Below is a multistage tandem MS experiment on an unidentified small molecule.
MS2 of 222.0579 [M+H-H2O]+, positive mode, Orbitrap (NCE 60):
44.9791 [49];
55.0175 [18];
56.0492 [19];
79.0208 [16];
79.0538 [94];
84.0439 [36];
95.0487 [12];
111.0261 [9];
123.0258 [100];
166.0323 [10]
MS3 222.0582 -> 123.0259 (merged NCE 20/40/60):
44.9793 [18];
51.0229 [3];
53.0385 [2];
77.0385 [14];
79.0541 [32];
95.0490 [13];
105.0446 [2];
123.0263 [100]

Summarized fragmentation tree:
C11H12NO2S+ -(C4H5NO2)-> C7H7S+
Chemical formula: C11H13NO3S
Structure, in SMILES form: O=C(O)CCC(=O)N1CCc2sccc2C1
Putative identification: 4-oxo-4-{4H,5H,6H,7H-thieno[3,2-c]pyridin-5-yl}butanoic acid
